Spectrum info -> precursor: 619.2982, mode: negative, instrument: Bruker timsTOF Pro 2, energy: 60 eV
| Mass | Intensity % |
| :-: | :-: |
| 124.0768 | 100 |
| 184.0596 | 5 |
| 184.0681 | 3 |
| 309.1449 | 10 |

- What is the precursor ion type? [2M-H]-
- Molecular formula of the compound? C15H22N2O5
- Major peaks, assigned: 309.1449 C15H21N2O5-; 184.0596 C8H10NO4-; 124.0768 C7H10NO-
- What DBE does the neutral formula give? 6
- Which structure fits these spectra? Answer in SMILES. CC(C)(C)c1cc(C(=O)NC(C(=O)O)C2CCCOC2)no1
